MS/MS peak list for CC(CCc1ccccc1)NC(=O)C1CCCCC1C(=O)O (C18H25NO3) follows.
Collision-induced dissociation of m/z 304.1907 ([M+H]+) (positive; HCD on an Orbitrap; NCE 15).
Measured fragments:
large (30-100%): 286.180 [C18H24NO2+]. medium (5-30%): 91.054 [C7H7+]; 150.128 [C10H16N+]; 154.086 [C8H12NO2+]; 304.191 [C18H26NO3+]. small (0-5%): 133.101 [C10H13+]; 155.070 [C8H11O3+].
